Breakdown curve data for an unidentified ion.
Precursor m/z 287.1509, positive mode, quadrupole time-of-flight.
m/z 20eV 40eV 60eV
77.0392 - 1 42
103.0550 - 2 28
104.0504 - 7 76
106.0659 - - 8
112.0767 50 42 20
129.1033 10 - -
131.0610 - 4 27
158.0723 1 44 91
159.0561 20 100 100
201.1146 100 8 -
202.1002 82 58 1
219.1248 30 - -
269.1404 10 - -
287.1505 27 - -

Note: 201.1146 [C11H13N4+] is the top peak at low CE, replaced by 159.0561 [C9H7N2O+] once the energy is high.
State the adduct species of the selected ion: [M+H]+
Fragment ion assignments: 269.1404 C15H17N4O+, 219.1248 C11H15N4O+, 202.1002 C11H12N3O+, 201.1146 C11H13N4+, 159.0561 C9H7N2O+, 158.0723 C9H8N3+, 131.0610 C8H7N2+, 112.0767 C6H10NO+
Based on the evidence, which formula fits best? C15H18N4O2
Deduced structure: Cc1ccc2[nH]nc(C(=O)NCCNC(=O)C3CC3)c2c1
Identity: N-[2-(cyclopropylformamido)ethyl]-5-methyl-1H-indazole-3-carboxamide
